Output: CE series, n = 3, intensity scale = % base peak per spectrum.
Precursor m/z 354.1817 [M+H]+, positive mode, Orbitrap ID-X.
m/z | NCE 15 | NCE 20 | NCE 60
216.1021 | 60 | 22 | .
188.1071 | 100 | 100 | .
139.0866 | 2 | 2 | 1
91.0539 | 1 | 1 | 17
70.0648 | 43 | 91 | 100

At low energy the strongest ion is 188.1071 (C12H14NO+), but at high energy 70.0648 (C4H8N+) outgrows it.
- Elemental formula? C20H23N3O3
- Structure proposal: COc1ccc(N(C)C(=O)C2CCCN2C(=O)Cc2ccccc2)cn1
